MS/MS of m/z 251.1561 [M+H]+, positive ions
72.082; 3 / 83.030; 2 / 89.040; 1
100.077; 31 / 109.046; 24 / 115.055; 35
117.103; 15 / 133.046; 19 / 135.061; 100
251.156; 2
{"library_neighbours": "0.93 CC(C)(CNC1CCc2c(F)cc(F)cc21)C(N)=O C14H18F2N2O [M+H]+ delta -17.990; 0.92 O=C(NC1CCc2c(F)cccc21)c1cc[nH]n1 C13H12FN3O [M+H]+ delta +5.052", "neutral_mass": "250.1481", "formula": "C14H19FN2O", "fragments": "135.061 C9H8F+, 109.046 C7H6F+, 100.077 C5H10NO+", "diagnostic_ions": "109.046 = fluorobenzyl", "groups": "amide, secondary amine, benzene ring, aryl fluoride", "smiles": "CC(C)(CNC1CCc2ccc(F)cc21)C(N)=O", "name": "3-[(6-fluoro-2,3-dihydro-1H-inden-1-yl)amino]-2,2-dimethylpropanamide", "instrument": "Bruker timsTOF Pro 2", "collision_energy": "20/40/60 eV combined"}
